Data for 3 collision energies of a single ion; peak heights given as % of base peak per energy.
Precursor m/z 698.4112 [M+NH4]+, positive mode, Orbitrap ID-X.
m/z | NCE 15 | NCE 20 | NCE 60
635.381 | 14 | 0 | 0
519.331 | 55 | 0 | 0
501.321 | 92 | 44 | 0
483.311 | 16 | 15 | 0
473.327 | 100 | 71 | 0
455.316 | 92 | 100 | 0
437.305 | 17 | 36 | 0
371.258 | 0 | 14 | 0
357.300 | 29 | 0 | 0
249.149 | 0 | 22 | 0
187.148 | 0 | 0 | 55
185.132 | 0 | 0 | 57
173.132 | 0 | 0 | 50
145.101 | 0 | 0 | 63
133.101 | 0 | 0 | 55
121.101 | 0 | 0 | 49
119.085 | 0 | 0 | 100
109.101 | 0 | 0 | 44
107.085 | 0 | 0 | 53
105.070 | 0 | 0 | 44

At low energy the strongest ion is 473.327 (C29H45O5+), but at high energy 119.085 (C9H11+) outgrows it.
{"formula": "C36H56O12", "np_class": "Terpenoids > Triterpenoids", "smiles": "CC1(C)CCC2(C(=O)OC3OC(CO)C(O)C(O)C3O)CCC3(C)C(=CCC4C5(C)CC(O)C(O)C(C)(C(=O)O)C5CCC43C)C2C1O", "name": "Bartogenic acid 28-O-b-D-glucopyranosyl"}
